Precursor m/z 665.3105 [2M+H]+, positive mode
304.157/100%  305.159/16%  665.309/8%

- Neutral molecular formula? C21H20N2O2
- Instrument: Bruker timsTOF Pro 2
- CE: 20 eV
- CCS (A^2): 239.2
